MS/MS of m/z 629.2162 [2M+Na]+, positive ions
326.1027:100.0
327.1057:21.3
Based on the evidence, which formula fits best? C14H14FN5O2. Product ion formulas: 326.1027 C14H14FN5NaO2+. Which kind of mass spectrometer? Bruker timsTOF Pro 2. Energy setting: 40 eV. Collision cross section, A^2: 233.7.
